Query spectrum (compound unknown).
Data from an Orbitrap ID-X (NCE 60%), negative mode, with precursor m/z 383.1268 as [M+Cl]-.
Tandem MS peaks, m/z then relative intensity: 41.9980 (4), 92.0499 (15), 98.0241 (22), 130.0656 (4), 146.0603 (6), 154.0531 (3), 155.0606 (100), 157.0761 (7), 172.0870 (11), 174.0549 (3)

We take [M+Cl]-, so the intact neutral weighs 383.1268 - 34.9694 = 348.1574 Da.
5 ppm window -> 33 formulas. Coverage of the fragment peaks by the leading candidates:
C13H17FN10O +0.9 ppm, 87%
C15H21ClN8 -1.1 ppm, 85%
C20H20N4O2 -3.5 ppm, 100%
C16H16N10 +4.2 ppm, 85%
Selected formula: C20H20N4O2 (error -3.5 ppm, RDBE 13).
Observed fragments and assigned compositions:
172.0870 C10H10N3-, loss of C10H10ClNO2
157.0761 C10H9N2-, loss of C10H11ClN2O2
155.0606 C10H7N2-, loss of C10H13ClN2O2
146.0603 C9H8NO-, loss of C11H12ClN3O
98.0241 C4H4NO2-, loss of C16H16ClN3
92.0499 C6H6N-, loss of C14H14ClN3O2
41.9980 CNO-, loss of C19H20ClN3O; cyanate
Result: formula C20H20N4O2, SMILES Cc1[nH]c2ccccc2c1C=NNC(=O)CCC(=O)Nc1ccccc1
